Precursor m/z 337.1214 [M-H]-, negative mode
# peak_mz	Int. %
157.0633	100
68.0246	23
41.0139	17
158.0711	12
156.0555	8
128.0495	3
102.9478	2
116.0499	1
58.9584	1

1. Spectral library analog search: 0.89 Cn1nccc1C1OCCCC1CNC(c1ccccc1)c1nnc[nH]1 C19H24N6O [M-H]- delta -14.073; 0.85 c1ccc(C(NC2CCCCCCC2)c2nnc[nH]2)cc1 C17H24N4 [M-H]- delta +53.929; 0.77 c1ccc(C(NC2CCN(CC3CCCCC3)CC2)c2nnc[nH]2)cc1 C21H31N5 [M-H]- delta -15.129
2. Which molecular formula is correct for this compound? C19H19ClN4
3. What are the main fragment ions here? 158.0711 C9H8N3-; 157.0633 C9H7N3-; 68.0246 C2H2N3-
4. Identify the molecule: {[1-(3-chlorophenyl)cyclopropyl]methyl}[phenyl(4H-1,2,4-triazol-3-yl)methyl]amine
5. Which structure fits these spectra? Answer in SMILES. c1cccc(C(NCC2(c3cccc(Cl)c3)CC2)c2ncn[nH]2)c1
6. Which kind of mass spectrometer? Orbitrap ID-X
7. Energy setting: NCE 60
